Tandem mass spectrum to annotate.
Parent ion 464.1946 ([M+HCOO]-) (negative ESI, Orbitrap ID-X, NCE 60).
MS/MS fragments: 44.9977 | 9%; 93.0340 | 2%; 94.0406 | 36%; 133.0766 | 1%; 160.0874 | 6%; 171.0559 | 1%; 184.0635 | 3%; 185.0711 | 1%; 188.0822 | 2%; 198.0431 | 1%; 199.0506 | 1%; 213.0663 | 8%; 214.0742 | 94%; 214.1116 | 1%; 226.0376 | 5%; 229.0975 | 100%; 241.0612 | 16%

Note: [M+HCOO]- assumed; M = 464.1946 - 44.9982 = 419.1964 Da.
Candidates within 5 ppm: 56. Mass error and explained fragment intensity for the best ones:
C20H26FN5O4 -1.2 ppm, 100%
C23H25N5O3 +1.6 ppm, 100%
C21H27F2N5S +2.1 ppm, 100%
C21H30N3O4P -2.4 ppm, 100%
Candidate C23H25N5O3 preferred (+1.6 ppm, RDBE 14); candidates such as C20H26FN5O4 achieve the same coverage only with more heteroatom kinds.
Observed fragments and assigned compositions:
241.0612 C13H9N2O3-, loss of C11H17N3O2
229.0975 C13H13N2O2-, loss of C11H13N3O3
213.0663 C12H9N2O2-, loss of C12H17N3O3
160.0874 C9H10N3-, loss of C15H16N2O5
94.0406 C4H4N3-, loss of C20H22N2O5
Parts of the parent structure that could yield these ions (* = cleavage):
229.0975 *Nc1cccc(-c2cc(OC)cc(OC)c2)n1
160.0874 *C1CCN(c2cnccn2)CC1
94.0406 *N(*)c1cnccn1
Everything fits COc1cc(OC)cc(-c2cccc(NC(=O)C3CCN(c4cnccn4)CC3)n2)c1, a C23H25N5O3 molecule.
